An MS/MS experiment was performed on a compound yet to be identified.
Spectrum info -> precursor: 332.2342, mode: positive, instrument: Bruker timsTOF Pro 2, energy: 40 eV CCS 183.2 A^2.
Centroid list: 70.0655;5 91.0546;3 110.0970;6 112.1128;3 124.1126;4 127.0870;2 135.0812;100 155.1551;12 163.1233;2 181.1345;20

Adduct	[M+H]+
Formula	C19H29N3O2
Groups	methoxy; tertiary amine; urea; benzene ring; piperidine
Smiles	COc1ccc(CNC(=O)N2CCCC3CN(C)CCC32)cc1C
